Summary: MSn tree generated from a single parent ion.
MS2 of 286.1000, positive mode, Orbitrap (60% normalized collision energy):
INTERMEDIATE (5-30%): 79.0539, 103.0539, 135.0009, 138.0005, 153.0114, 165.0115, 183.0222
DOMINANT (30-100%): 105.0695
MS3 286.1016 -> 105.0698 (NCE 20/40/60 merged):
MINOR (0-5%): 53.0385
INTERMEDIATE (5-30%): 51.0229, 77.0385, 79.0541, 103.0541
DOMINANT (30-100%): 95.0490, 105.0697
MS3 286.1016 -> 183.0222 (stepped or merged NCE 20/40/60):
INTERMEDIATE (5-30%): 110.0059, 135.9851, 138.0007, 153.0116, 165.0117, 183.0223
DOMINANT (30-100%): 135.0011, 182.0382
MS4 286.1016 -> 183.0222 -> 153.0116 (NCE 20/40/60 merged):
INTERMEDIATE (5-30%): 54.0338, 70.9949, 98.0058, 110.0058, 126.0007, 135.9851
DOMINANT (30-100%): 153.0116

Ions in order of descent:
C15H16N3OS+ -(C7H7N3OS)-> C8H9+
1. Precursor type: [M+H]+
2. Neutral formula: C15H15N3OS
3. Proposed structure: c1cccc(C(C)NCc2nc(=O)c3sccc3[nH]2)c1
